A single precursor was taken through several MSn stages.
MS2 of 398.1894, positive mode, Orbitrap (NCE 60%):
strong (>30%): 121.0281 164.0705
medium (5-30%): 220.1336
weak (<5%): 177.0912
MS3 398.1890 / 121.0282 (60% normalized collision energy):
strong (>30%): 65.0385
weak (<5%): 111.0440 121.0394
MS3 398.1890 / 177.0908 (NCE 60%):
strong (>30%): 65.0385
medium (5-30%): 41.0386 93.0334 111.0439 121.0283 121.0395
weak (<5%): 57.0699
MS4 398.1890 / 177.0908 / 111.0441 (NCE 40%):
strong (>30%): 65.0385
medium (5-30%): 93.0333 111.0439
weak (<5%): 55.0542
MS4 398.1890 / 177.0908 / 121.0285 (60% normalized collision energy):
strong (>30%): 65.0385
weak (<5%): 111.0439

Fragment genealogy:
C22H28N3O2S+, minus C15H23N3S gives C7H5O2+
C22H28N3O2S+, minus C11H15N3S gives C11H13O2+, minus C4H8 gives C7H5O2+
1. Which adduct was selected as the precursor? [M+H]+
2. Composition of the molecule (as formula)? C22H27N3O2S
3. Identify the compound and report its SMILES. CCCCOc1ccc(C(=O)NCCn2nc(C)c(-c3ccsc3)c2C)cc1
